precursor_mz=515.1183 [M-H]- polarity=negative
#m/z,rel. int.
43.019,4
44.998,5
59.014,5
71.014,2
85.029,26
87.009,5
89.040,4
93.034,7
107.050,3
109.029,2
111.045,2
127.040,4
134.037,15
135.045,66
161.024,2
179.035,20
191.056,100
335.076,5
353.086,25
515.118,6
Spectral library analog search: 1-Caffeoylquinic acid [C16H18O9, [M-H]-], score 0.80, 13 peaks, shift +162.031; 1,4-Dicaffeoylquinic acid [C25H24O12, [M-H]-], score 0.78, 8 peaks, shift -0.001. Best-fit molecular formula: C25H24O12. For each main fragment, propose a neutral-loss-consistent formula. 353.086 C16H17O9-; 191.056 C7H11O6-; 179.035 C9H7O4-; 135.045 C8H7O2-; 85.029 C4H5O2-. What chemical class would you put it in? Organic oxygen compounds > Organooxygen compounds > Alcohols and polyols. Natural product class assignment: Shikimates and Phenylpropanoids > Phenylpropanoids (C6-C3) > Cinnamic acids and derivatives. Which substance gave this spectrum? Cynarin. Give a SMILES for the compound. O=C(C=Cc1ccc(O)c(O)c1)OC1CC(OC(=O)C=Cc2ccc(O)c(O)c2)(C(=O)O)CC(O)C1O. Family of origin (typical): Asteraceae. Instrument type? Orbitrap ID-X, MSn scans merged into one pseudo-MS2. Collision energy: NCE 20/30/40/60 merged.
